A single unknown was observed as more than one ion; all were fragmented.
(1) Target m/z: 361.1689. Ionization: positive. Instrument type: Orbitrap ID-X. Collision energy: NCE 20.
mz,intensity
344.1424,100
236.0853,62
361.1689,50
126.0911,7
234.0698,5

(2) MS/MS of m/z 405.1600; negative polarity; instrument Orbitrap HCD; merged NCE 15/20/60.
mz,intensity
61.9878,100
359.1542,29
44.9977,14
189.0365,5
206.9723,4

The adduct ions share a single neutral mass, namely 360.1616 from 361.1689 as [M+H]+; 360.1618 from 405.1600 as [M+HCOO]-.
Predicted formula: C18H24N4O2S
Write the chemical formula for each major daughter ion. from the [M+HCOO]- precursor, 359.1542 C18H23N4O2S-; 189.0365 C9H7N3S-
SMILES: NC1CCCC(C(=O)Nc2ccc3nc(N4CCOCC4)sc3c2)C1
